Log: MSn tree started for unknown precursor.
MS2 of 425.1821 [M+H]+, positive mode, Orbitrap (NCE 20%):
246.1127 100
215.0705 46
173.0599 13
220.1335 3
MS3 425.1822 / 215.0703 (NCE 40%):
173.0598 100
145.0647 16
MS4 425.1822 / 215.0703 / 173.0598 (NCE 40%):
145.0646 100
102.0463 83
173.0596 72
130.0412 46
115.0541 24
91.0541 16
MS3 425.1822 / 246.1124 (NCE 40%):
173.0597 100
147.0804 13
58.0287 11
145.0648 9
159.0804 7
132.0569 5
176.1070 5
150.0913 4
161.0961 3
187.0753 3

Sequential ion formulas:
C22H25N4O5+, minus C9H14N4O2 gives C13H11O3+, minus C2H2O gives C11H9O2+
C22H25N4O5+, minus C8H9N3O2 gives C14H16NO3+
Question: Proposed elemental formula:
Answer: C22H24N4O5
Question: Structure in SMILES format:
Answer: O(C)c1ccc(C2C(C(=O)Nc3cccc(C(=O)NC(N)=O)c3)CCC(=O)N2C)cc1
